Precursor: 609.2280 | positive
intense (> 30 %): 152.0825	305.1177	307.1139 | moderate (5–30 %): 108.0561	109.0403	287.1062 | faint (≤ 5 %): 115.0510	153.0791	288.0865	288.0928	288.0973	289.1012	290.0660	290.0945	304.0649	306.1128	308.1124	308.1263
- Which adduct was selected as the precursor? [2M+H]+
- what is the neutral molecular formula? C15H17ClN4O
- Give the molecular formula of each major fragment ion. 152.0825 C7H10N3O+, 109.0403 C5H5N2O+, 108.0561 C5H6N3+
- Notes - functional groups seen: amide, secondary amine, benzene ring, piperazine, pyrazole, aryl chloride
- Translate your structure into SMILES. Cc1cc(C(=O)N2CCNC(c3cccc(Cl)c3)C2)[nH]n1
- Instrument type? Bruker timsTOF Pro 2
- Energy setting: 20/40/60 eV combined
- CCS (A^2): 244.1
